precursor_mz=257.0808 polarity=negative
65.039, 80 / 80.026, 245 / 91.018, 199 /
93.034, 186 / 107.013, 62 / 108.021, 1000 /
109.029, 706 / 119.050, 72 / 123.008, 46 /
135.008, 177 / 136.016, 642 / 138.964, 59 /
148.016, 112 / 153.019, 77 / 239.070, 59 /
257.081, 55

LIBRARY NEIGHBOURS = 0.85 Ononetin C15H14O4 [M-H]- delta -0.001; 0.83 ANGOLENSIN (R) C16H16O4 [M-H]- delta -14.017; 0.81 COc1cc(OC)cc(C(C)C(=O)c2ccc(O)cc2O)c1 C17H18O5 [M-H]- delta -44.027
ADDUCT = [M-H]-
FORMULA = C15H14O4
FRAGMENTS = 136.016 C7H4O3-; 109.029 C6H5O2-; 108.021 C6H4O2-
CLASS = Phenylpropanoids and polyketides > Alpha-methyldeoxybenzoin flavonoids
NAME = O-Desmethylangolensin
SMILES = CC(C(=O)c1ccc(O)cc1O)c1ccc(O)cc1
INSTRUMENT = Orbitrap ID-X
COLLISION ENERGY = 45% (normalized)
